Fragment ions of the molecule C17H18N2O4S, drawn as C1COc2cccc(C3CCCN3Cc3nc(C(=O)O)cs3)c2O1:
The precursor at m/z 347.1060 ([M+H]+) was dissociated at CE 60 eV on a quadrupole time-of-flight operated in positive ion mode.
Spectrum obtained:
77.0391 ... 12; 91.0546 ... 15; 93.0704 ... 6; 103.0546 ... 10; 105.0338 ... 8; 105.0700 ... 10; 111.9854 ... 25; 115.0546 ... 21; 117.0702 ... 28; 118.0415 ... 15; 121.0650 ... 7; 127.0546 ... 6; 128.0622 ... 6; 129.0703 ... 6; 131.0494 ... 8; 133.0652 ... 11; 145.0653 ... 14; 149.0600 ... 100; 174.0680 ... 33; 189.0915 ... 33
